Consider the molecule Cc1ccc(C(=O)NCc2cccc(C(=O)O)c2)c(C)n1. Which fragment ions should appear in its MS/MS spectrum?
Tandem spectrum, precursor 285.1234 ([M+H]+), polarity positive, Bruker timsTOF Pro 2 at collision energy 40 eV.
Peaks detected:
285.123 44 C16H17N2O3+
267.113 33 C16H15N2O2+
136.077 81 C8H10NO+
135.045 305 C8H7O2+
134.061 757 C8H8NO+
133.077 25 C8H9N2+
108.081 72 C7H10N+
107.050 34 C7H7O+
106.066 999 C7H8N+
94.066 27 C6H8N+
79.055 85 C6H7+
77.040 80 C6H5+
Ion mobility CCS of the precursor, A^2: 168.1
